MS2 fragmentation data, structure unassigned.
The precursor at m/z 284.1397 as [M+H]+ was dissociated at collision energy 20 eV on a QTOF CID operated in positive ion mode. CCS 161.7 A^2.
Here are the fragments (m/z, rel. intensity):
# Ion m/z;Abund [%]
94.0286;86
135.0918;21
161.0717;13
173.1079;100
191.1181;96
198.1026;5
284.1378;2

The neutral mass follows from [M+H]+ as 284.1397 - 1.0073 = 283.1324 Da.
Elemental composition C16H17N3O2 (+1.2 ppm, RDBE 10), picked from 22 formulas within 10 ppm.
Product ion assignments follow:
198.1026 C12H12N3+, loss of C4H6O2
191.1181 C11H15N2O+, loss of C5H3NO
173.1079 C11H13N2+, loss of C5H5NO2
161.0717 C9H9N2O+, loss of C7H9NO
135.0918 C8H11N2+, loss of C8H7NO2
94.0286 C5H4NO+, loss of C11H14N2O
Bond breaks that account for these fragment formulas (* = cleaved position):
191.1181 *N1CC(C)C(=O)N(C)c2ccccc21
94.0286 *C(=O)c1ccc[nH]1
Compound: CC1CN(C(=O)c2ccc[nH]2)c2ccccc2N(C)C1=O; Formula: C16H17N3O2
